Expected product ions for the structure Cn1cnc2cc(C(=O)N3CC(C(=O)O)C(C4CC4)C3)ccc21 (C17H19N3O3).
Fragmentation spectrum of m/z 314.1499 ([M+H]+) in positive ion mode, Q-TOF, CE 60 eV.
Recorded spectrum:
77.039=34 <C6H5+>
90.034=67 <C6H4N+>
92.050=99 <C6H6N+>
104.050=131 <C7H6N+>
116.037=94 <C7H4N2+>
131.061=967 <C8H7N2+>
132.068=1000 <C8H8N2+>
145.077=21
159.058=505
161.072=51 <C9H9N2O+>
188.083=88 <C10H10N3O+>
226.098=25 <C13H12N3O+>
228.114=154 <C13H14N3O+>
CCS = 182.1
